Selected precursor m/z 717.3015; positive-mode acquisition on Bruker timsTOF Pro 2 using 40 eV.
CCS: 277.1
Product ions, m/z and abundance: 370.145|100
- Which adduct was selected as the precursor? [2M+Na]+
- MolecularFormula: C19H25NO3S
- Write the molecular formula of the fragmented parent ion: C38H50N2NaO6S2+
- Major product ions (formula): 370.145 C19H25NNaO3S+
